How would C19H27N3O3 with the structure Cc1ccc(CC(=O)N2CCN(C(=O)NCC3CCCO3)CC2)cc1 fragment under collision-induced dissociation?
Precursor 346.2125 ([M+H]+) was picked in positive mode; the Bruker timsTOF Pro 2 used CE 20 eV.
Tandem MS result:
(87.091, 0.30)[C4H11N2+] (105.070, 0.03)[C8H9+] (113.071, 0.05)[C5H9N2O+] (214.156, 0.07)[C10H20N3O2+] (219.149, 1.00)[C13H19N2O+] (245.128, 0.04)[C14H17N2O2+] (346.213, 0.63)[C19H28N3O3+]
Collision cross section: 183.3
